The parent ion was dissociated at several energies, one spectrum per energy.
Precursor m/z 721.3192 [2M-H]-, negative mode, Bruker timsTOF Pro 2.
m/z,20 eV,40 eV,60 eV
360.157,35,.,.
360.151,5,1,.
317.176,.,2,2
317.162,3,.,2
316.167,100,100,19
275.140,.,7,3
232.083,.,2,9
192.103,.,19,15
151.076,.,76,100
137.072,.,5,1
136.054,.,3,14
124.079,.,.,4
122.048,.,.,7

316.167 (C17H22N3O3-) rules the low-energy spectrum, and 151.076 (C9H11O2-) rules the high-energy one.
1. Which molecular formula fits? C18H23N3O5
2. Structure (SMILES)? COc1cc(OC)cc(C(C(=O)O)N2CCCC(c3nc(C)no3)C2)c1
3. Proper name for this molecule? 2-(3,5-dimethoxyphenyl)-2-[3-(3-methyl-1,2,4-oxadiazol-5-yl)piperidin-1-yl]acetic acid
